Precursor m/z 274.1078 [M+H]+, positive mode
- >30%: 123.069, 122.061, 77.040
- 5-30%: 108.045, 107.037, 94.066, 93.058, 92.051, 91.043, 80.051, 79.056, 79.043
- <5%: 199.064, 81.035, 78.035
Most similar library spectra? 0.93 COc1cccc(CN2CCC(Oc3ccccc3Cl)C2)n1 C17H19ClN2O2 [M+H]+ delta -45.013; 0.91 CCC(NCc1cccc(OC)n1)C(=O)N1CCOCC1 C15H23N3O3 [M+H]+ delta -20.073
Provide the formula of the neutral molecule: C15H15NO4
Substructure-indicative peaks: 77.040 = phenyl
RDBE: 9
What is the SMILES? COC(=O)c1ccc(OCc2cccc(OC)n2)cc1
Instrument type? Bruker timsTOF Pro 2
Which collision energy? 40 eV
CCS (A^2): 167.6
